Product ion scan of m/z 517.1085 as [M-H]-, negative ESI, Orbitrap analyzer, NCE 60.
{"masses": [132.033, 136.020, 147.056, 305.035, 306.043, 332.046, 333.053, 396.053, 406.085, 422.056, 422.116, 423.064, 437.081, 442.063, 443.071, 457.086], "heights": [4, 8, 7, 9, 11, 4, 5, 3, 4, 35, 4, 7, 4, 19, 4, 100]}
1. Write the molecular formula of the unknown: C27H20ClFN4O4
2. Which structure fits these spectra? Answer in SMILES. COc1cc(Nc2ncc3c(n2)-c2ccc(Cl)cc2C(c2c(F)cccc2OC)=NC3)ccc1C(=O)O
3. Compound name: Alisertib
